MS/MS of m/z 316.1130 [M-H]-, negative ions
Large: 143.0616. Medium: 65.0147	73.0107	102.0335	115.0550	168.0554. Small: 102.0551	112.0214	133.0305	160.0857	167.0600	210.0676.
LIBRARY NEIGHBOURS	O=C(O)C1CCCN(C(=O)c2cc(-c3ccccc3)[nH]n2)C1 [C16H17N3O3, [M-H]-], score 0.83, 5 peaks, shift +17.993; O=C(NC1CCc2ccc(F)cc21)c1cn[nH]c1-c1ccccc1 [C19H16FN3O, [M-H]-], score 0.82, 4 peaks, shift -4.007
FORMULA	C16H19N3O2S
RDBE	9
SMILES	c1ccccc1-c1cc(C(=O)N2CCS(=O)CC(C)C2)n[nH]1
INSTRUMENT	Bruker timsTOF Pro 2
COLLISION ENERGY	60 eV
CCS	189.3
